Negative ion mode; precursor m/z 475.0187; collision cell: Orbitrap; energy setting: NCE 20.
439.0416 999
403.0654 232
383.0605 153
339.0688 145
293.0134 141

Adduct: [M+Cl]-
Candidate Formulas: C18H12ClF3N4O4 (-1.4 ppm), C12H21ClF3N4O2PS2 (+2.0 ppm), C19H10F2N6O3S (-2.3 ppm), C15H11F6N4O3P (+4.6 ppm); 183 CHNOPSFCl formulas within 5 ppm
Formula: C18H12ClF3N4O4
Fragments: 439.0416 C18H11ClF3N4O4-; 403.0654 C18H10F3N4O4-; 383.0605 C18H9F2N4O4-
Groups: carboxylic acid; alcohol; aniline nitrogen; benzene ring; pyridine; aryl fluoride; aryl chloride
Smiles: N1(c2c(F)cc3c(=O)c(C(=O)O)cn(-c4nc(N)c(F)cc4F)c3c2Cl)CC(O)C1
Name: Delafloxacin
